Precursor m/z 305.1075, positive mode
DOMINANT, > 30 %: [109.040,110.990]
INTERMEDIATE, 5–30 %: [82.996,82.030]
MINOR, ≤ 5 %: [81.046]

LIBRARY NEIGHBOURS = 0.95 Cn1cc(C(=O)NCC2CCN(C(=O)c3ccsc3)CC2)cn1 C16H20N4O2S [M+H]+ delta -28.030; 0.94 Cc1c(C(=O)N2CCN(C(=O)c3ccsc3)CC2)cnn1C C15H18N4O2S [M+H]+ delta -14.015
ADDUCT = [M+H]+
CANDIDATE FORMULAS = C9H11F3N8O (-1.9 ppm), C14H16N4O2S (+2.7 ppm), C11H22F2O3S2 (+7.8 ppm); 51 CHNOPSFCl formulas within 10 ppm
FORMULA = C14H16N4O2S
SMILES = Cn1cc(C(=O)N2CCN(C(=O)c3ccsc3)CC2)cn1
INSTRUMENT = Bruker timsTOF Pro 2
COLLISION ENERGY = 60 eV
CCS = 171.9
